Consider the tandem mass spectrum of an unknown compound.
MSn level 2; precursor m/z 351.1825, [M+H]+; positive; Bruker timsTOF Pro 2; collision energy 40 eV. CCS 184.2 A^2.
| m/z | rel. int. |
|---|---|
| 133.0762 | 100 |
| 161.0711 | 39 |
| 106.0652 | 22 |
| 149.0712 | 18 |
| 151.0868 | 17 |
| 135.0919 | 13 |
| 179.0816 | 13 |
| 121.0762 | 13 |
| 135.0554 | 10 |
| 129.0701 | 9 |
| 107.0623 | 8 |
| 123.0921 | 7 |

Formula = C20H22N4O2
Smiles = N#CC1CN(C(=O)c2c[nH]nc2C2CCOCC2)CC1c1ccccc1
